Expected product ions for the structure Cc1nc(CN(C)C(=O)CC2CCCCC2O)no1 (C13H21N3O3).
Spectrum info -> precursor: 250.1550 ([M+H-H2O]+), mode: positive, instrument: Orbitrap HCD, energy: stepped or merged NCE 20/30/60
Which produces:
m/z 250.1551=56, 128.0814=100, 123.0801=9, 95.0851=38, 93.0695=4, 86.0709=7, 81.0695=21, 79.0539=9, 67.0539=25, 55.0540=7, 44.0493=37.
